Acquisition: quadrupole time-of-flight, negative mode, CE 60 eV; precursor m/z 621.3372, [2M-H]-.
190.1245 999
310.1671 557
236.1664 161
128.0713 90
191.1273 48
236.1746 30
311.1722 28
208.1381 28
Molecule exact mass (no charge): 311.1733. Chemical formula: C16H25NO5. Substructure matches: carboxylic acid; amide; piperidine. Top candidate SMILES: CCOC1CC1C(=O)N1CCC(C2OCCC2C(=O)O)CC1.
